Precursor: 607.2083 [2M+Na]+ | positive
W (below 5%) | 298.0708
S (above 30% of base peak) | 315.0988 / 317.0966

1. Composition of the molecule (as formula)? C14H17ClN4O
2. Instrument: Bruker timsTOF Pro 2
3. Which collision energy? 20/40/60 eV combined
4. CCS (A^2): 248.1
